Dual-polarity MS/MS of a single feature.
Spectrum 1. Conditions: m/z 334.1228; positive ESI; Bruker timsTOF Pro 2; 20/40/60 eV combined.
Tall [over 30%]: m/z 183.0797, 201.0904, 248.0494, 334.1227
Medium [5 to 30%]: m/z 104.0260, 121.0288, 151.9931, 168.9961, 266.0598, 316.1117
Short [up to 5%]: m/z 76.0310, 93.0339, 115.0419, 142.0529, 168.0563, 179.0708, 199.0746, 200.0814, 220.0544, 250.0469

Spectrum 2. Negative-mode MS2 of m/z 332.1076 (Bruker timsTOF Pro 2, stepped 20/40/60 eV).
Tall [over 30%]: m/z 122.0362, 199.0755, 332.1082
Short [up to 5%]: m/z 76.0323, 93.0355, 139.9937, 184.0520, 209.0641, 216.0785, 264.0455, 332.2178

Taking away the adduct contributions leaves 333.1155 from 334.1228 as [M+H]+, 333.1149 from 332.1076 as [M-H]-.
Assigned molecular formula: C16H19N3O3S. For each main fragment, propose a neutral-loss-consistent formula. from the [M+H]+ precursor, 316.1117 C16H18N3O2S+, 266.0598 C11H12N3O3S+, 248.0494 C11H10N3O2S+, 168.9961 C7H5O3S+, 104.0260 C5H2N3+. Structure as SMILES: C1CCC(S(=O)(=O)c2ccc(C(=O)Nc3cc(C)n[nH]3)cc2)C1. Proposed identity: 4-(cyclopentanesulfonyl)-N-(3-methyl-1H-pyrazol-5-yl)benzamide.
